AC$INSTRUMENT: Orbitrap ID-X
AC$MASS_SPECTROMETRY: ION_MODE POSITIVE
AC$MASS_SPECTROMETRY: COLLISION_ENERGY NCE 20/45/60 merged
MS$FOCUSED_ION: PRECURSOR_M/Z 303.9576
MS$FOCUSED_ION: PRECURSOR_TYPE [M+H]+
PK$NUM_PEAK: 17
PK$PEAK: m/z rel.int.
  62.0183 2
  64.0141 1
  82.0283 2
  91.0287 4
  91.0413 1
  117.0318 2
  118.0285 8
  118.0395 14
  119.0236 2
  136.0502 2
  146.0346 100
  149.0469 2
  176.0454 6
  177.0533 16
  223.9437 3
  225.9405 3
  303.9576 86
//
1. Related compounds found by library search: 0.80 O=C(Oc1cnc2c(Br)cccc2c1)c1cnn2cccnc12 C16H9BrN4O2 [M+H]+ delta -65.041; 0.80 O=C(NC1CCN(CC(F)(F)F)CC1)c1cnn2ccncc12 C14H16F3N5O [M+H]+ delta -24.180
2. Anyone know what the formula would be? C8H6IN3O2
3. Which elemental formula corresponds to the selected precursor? C8H7IN3O2+
4. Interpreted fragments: 177.0533 C8H7N3O2+; 146.0346 C7H4N3O+; 118.0395 C6H4N3+
5. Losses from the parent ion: I (an iodine radical) to 177.0533
6. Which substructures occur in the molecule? ester, methoxy, pyridine, pyrazole
7. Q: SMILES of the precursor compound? COC(=O)c1cnc2n[nH]c(I)c2c1
8. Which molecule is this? METHYL 3-IODO-1H-PYRAZOLO[3,4-B]PYRIDINE-5-CARBOXYLATE
